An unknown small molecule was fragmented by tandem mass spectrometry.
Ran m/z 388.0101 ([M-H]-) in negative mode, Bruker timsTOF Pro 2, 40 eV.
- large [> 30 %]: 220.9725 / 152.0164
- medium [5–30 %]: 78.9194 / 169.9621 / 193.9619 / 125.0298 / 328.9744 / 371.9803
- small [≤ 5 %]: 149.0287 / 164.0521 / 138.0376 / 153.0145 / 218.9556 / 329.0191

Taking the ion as [M-H]-, the neutral mass is 388.0101 + 1.0073 = 389.0174 Da.
Elemental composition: C17H13BrFN3O2, -0.4 ppm, RDBE 12.
Product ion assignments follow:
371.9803 C16H8BrFN3O2-, loss of CH4
220.9725 C9H6BrN2-, loss of C8H6FNO2
152.0164 C7H3FNO2-, loss of C10H9BrN2
149.0287 C8H4FNO-, loss of C9H8BrN2O
125.0298 C6H4FNO-, loss of C11H8BrN2O
78.9194 Br-, loss of C17H12FN3O2; bromide
Assigned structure COc1cc(F)ccc1NC(=O)c1cnn(-c2ccc(Br)cc2)c1; molecular formula C17H13BrFN3O2.
